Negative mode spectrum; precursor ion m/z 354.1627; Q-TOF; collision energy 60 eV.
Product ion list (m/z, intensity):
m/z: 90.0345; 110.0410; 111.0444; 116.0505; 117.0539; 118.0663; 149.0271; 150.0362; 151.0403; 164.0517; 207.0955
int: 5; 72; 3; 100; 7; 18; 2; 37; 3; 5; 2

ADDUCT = [M-H]-
FORMULA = C20H22FN3O2
PRECURSOR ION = C20H21FN3O2-
SMILES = CC(C(=O)N1CCc2ccccc21)N(C)CC(=O)Nc1cccc(F)c1
